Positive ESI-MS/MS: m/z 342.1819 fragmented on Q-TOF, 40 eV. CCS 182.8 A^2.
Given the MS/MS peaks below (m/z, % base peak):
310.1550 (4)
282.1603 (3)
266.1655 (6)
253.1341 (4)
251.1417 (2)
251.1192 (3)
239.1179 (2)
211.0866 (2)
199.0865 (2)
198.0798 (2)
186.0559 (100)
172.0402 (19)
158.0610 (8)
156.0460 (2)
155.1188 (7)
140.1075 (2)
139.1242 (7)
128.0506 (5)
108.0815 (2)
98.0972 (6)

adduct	[M+H]+
neutral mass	341.1739
precursor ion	C19H24N3O3+
fragments	186.0559 C11H8NO2+; 172.0402 C10H6NO2+; 158.0610 C10H8NO+
formula	C19H23N3O3
rdbe	10
groups	amide, lactam, methoxy, benzene ring, pyridine
smiles	COc1c(C(=O)N(C)C2CCCCN(C)C2=O)cnc2ccccc12
name	4-methoxy-N-methyl-N-(1-methyl-2-oxoazepan-3-yl)quinoline-3-carboxamide
